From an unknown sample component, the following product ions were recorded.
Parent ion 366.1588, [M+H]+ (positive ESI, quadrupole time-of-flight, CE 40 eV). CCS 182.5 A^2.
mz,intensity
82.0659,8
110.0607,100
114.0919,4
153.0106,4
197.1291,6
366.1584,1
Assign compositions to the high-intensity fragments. 197.1291 C10H17N2O2+, 110.0607 C6H8NO+, 82.0659 C5H8N+
Neutral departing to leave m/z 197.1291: C8H8ClNO
Based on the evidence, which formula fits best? C18H24ClN3O3
Present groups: amide, lactam, tertiary amine, benzene ring, morpholine, aryl chloride
Structure, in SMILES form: Cc1ccc(C(=O)NC2CC(=O)N(CCN3CCOCC3)C2)c(Cl)c1
